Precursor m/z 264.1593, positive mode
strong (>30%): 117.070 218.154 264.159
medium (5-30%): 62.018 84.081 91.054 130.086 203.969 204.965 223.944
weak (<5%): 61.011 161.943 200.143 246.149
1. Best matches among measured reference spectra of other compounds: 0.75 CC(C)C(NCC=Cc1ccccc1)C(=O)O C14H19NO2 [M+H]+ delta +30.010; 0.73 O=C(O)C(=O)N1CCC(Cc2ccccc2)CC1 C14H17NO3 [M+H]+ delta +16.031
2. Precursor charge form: [M+H]+
3. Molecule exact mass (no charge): 263.1521
4. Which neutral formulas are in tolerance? C15H21NO3 (-0.5 ppm), C10H22ClN5O (+2.8 ppm), C8H21N7OS (-3.1 ppm), C12H22FNO4 (-4.8 ppm); 6 CHNOPSFCl formulas within 5 ppm
5. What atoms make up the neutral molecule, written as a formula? C15H21NO3
6. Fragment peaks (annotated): 218.154 C14H20NO+, 130.086 C6H12NO2+, 117.070 C9H9+, 91.054 C7H7+, 84.081 C5H10N+
7. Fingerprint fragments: 91.054 = benzyl/tropylium
8. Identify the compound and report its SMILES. O=C(O)C1(NC(CO)Cc2ccccc2)CCCC1
9. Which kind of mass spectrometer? Orbitrap ID-X
10. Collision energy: 20% (normalized)
